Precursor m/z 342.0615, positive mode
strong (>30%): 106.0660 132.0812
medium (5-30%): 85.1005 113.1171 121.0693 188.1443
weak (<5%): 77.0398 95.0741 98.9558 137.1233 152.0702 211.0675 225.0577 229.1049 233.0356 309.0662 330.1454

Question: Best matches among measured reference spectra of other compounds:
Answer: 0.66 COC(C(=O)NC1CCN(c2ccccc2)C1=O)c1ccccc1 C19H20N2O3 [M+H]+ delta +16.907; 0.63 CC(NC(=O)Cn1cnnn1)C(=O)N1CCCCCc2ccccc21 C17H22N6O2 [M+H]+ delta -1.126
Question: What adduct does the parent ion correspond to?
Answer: [M+H]+
Question: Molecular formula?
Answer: C15H13F2NO4S
Question: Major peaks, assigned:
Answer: 152.0702 C8H10NO2+
Question: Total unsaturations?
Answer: 9
Question: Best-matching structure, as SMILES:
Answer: Cc1ccc(S(=O)(=O)NC(C(=O)O)c2ccccc2F)cc1F
Question: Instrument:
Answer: Bruker timsTOF Pro 2
Question: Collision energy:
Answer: 40 eV
Question: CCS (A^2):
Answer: 179.9
